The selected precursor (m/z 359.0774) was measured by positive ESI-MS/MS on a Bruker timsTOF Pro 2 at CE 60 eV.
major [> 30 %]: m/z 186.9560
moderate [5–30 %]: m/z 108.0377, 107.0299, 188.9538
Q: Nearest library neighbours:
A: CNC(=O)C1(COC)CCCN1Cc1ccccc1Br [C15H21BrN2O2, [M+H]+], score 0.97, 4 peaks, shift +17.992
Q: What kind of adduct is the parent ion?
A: [M+H]+
Q: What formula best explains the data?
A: C15H20BrFN2O2
Q: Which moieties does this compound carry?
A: amide; methoxy; tertiary amine; benzene ring; pyrrolidine; aryl fluoride; aryl bromide
Q: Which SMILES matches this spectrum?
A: CNC(=O)C1(COC)CCCN1Cc1ccc(F)c(Br)c1
